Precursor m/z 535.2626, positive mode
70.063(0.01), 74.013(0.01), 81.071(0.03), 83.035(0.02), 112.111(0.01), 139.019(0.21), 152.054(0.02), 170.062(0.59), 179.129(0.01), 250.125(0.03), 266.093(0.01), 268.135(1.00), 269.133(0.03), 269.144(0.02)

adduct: [2M+H]+
neutral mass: 267.1271
formula: C14H18FNO3
precursor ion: C28H37F2N2O6+
smiles: CN(C(=O)c1ccc(O)cc1F)C1CCC(O)CC1
instrument: Bruker timsTOF Pro 2
collision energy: 20/40/60 eV combined
ccs: 225.8
